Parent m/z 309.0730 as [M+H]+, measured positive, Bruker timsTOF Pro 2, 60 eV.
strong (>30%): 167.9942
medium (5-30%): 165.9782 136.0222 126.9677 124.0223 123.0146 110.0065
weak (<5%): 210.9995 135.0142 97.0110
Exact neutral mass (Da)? 308.0653
Determine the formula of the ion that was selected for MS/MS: C14H17N2O2S2+
What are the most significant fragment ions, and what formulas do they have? 210.9995 C8H7N2OS2+, 167.9942 C7H6NS2+, 165.9782 C7H4NS2+
What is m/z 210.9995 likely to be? C8H7N2OS2+
Loss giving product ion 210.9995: C6H10O
MolecularFormula: C14H16N2O2S2
Anyone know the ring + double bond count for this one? 8
Substructure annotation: amide; methoxy; thiophene; thiazole
Translate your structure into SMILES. COCC(NC(=O)c1cnc(-c2ccsc2)s1)C1CC1
